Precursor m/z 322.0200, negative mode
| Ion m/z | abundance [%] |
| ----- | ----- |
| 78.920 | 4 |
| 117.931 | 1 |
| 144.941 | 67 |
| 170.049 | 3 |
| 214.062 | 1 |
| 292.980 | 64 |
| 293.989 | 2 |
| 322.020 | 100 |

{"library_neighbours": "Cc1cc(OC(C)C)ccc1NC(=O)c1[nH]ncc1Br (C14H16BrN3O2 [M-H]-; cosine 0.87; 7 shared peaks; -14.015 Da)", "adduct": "[M-H]-", "neutral_mass": "323.0269", "formula": "C13H14BrN3O2", "groups": "amide; benzene ring; pyrazole; aryl bromide", "smiles": "CCOc1ccc(NC(=O)c2[nH]ncc2Br)cc1C", "instrument": "Bruker timsTOF Pro 2", "collision_energy": "20 eV", "ccs": "171.6"}
